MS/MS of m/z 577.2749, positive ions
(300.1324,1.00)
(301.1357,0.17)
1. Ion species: [2M+Na]+
2. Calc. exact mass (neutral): 277.1426
3. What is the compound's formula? C14H19N3O3
4. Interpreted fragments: 300.1324 C14H19N3NaO3+
5. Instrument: Bruker timsTOF Pro 2
6. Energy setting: 20 eV
7. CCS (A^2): 227.4
